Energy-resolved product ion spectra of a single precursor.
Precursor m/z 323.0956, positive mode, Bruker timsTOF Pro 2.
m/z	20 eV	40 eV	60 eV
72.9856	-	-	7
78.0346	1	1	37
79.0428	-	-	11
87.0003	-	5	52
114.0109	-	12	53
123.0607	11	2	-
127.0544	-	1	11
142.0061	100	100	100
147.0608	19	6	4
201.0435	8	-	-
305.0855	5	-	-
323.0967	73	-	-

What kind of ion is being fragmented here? [M+H]+. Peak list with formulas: 147.0608 C10H8F+, 127.0544 C10H7+, 123.0607 C8H8F+, 114.0109 C5H5ClN+. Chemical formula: C16H16ClFN2O2. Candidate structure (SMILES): Cn1cc(Cl)cc1C(=O)N1CC(O)CC1c1ccc(F)cc1.
